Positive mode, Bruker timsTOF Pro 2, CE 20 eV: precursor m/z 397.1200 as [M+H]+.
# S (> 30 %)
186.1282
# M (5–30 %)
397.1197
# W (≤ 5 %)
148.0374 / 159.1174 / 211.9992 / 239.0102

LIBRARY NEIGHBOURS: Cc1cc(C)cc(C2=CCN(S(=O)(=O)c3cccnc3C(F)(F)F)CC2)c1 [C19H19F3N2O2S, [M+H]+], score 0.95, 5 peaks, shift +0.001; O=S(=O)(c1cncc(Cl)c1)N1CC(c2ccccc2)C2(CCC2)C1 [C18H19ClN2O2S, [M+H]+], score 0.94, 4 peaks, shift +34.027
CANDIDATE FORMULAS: C10H21F4N6O2PS (+1.7 ppm), C19H19F3N2O2S (+2.0 ppm), C11H24ClF3N6S2 (-4.4 ppm), C17H23ClF2O6 (-6.1 ppm); 188 CHNOPSFCl formulas within 10 ppm
FORMULA: C19H19F3N2O2S
GROUPS: sulfonamide, benzene ring, pyridine, trifluoromethyl
SMILES: CCc1ccc(C2=CCN(S(=O)(=O)c3cccnc3C(F)(F)F)CC2)cc1
